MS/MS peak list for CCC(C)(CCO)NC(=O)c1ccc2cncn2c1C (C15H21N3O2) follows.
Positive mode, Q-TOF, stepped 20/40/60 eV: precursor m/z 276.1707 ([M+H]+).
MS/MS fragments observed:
276.172 Th, 100
176.082 Th, 25
159.056 Th, 20
149.071 Th, 13
132.055 Th, 3
131.061 Th, 16
121.077 Th, 6
106.065 Th, 10
104.050 Th, 9
79.054 Th, 4
77.039 Th, 7
CCS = 170.9
